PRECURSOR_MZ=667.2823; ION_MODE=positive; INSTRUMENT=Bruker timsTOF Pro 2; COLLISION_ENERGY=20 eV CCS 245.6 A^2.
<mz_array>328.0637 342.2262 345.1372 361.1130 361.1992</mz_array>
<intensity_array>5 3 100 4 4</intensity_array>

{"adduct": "[2M+Na]+", "neutral_mass": "322.1463", "formula": "C15H22N4O2S"}
